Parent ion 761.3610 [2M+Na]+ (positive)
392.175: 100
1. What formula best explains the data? C21H24FN3O2
2. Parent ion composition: C42H48F2N6NaO4+
3. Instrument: Bruker timsTOF Pro 2
4. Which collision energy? 40 eV
5. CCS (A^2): 274.8
